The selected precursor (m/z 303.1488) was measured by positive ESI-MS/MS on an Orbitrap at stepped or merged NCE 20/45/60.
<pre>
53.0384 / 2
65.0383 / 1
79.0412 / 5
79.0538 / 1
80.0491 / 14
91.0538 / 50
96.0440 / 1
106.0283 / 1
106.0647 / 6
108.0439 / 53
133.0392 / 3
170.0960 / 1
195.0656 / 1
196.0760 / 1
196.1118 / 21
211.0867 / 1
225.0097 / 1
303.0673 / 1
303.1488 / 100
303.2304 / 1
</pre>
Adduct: [M+H]+
Candidate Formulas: C12H19F5N2O (-0.8 ppm), C20H18N2O (-1.3 ppm), C15H18F4N2 (+3.0 ppm), C14H23ClF4 (-3.0 ppm), C7H17F3N8O2 (-3.7 ppm); 15 CHNOPSFCl formulas within 5 ppm
Formula: C20H18N2O
Groups: amide; benzene ring; pyridine
Smiles: O=C(c1cccnc1)N(Cc1ccccc1)Cc1ccccc1
Name: N,N-dibenzylpyridine-3-carboxamide
